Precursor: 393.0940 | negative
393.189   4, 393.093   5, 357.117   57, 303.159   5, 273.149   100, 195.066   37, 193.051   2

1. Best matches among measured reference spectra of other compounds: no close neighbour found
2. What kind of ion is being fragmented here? [M+Cl]-
3. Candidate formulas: C17H21ClF2N2O2 (-3.8 ppm), C15H29Cl2O3P (+4.1 ppm), C18H19FN4OS (-4.9 ppm), C16H22O9 (-5.0 ppm); 47 CHNOPSFCl formulas within 5 ppm
4. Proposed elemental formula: C16H22O9
5. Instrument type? Orbitrap ID-X
6. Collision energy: NCE 15
